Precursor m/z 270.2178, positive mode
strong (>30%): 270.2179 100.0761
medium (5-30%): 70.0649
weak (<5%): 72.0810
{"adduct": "[M+H]+", "formula": "C14H27N3O2", "groups": "amide, tertiary amine, piperazine, morpholine", "smiles": "CC(C)CN1CCN(C(=O)CN2CCOCC2)CC1", "instrument": "Bruker timsTOF Pro 2", "collision_energy": "stepped 20/40/60 eV", "ccs": "171.8"}
